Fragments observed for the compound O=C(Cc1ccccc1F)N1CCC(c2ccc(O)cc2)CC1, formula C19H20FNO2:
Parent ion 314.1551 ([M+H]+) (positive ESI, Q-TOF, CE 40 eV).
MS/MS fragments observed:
84.0807   59 C5H10N+, 107.0494   12 C7H7O+, 109.0451   100 C7H6F+, 133.0650   7 C9H9O+, 161.0962   7 C11H13O+, 176.0712   4 C10H10NO2+, 178.1232   34 C11H16NO+, 314.1546   10 C19H21FNO2+
Collision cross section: 177.2
